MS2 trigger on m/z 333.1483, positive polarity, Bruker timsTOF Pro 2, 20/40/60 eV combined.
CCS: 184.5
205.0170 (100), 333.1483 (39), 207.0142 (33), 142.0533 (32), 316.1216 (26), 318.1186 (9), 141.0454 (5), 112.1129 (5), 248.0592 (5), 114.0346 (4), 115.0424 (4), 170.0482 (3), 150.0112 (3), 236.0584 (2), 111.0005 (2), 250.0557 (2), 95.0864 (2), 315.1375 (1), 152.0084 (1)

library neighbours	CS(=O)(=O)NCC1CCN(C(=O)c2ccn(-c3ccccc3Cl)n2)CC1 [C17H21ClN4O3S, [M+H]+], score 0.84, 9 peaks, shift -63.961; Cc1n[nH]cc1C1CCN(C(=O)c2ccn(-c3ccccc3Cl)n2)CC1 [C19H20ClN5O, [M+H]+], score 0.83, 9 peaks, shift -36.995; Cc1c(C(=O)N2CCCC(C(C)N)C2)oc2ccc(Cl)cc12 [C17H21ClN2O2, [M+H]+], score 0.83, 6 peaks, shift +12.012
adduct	[M+H]+
formula	C17H21ClN4O
neutral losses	H3N (ammonia) to 316.1216
smiles	CC(N)C1CCCN(C(=O)c2ccn(-c3cccc(Cl)c3)n2)C1
